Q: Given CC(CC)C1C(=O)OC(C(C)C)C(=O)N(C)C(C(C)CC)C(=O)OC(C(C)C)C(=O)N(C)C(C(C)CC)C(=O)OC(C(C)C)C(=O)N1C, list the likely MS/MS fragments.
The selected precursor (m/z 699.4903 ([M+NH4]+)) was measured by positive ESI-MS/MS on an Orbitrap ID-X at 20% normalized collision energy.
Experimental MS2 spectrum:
strong (>30%): 210.1493 228.1599
medium (5-30%): 682.4663 [C36H64N3O9+]
weak (<5%): 555.3652
